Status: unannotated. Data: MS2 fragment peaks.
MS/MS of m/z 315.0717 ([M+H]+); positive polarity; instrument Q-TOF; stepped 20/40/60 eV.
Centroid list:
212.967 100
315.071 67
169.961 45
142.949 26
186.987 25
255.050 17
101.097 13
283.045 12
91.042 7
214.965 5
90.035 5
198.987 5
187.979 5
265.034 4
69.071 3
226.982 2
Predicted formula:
C13H19BrN2O2
Structure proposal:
CCC(C)C(OC)C(=O)Nc1ccc(Br)c(C)n1
